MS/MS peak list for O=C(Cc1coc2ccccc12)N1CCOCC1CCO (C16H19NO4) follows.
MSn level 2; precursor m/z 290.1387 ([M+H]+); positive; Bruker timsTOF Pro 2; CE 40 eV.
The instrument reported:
#peak_mz|Intensity
131.0502|1.00
132.1029|0.20
86.0606|0.20
103.0552|0.08
114.0927|0.07
130.0509|0.05
104.0713|0.04
71.0494|0.04
77.0388|0.02
CCS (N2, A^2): 164.4
